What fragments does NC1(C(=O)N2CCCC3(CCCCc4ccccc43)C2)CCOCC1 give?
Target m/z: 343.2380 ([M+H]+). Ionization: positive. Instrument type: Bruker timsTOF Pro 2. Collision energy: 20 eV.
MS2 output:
strong (>30%): 216.175 343.238 100.076
medium (5-30%): 326.212
weak (<5%): 296.202
